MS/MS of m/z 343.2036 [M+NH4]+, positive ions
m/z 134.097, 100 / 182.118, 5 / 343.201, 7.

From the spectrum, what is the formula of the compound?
C17H27NO3S
Which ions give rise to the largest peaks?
134.097 C9H12N+
How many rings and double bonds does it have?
5
Annotated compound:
2-methanesulfonyl-N-{[4-methyl-2-(propan-2-yloxy)phenyl]methyl}cyclopentan-1-amine
Q: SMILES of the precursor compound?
Cc1ccc(CNC2CCCC2S(C)(=O)=O)c(OC(C)C)c1
Instrument:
Bruker timsTOF Pro 2
Which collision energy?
20 eV
Collision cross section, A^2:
191.9
